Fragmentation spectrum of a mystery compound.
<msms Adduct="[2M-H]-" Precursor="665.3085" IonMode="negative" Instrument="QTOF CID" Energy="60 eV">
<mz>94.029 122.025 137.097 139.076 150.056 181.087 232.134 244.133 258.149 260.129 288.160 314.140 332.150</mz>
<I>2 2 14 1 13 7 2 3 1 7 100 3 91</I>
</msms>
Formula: C18H23NO5
Rdbe: 8
Groups: carboxylic acid; amide; benzene ring
Smiles: C(C(=O)O)C1(CC(=O)Nc2cccc3c2OCCO3)CCCCC1
